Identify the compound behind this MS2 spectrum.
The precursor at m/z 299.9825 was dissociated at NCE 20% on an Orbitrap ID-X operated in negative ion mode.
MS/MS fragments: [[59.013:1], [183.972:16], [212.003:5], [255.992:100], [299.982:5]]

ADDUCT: [M-H]-
NEUTRAL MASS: 300.9909
FRAGMENTS: 255.992 C11H8Cl2NO2-, 212.003 C10H8Cl2N-, 183.972 C8H4Cl2N-
NEUTRAL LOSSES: CO2 (carbon dioxide) to 255.992
FORMULA: C12H9Cl2NO4
CLASS: Indolecarboxylic acids and derivatives
SMILES: O=C(O)CCc1c(C(=O)O)[nH]c2cc(Cl)cc(Cl)c12
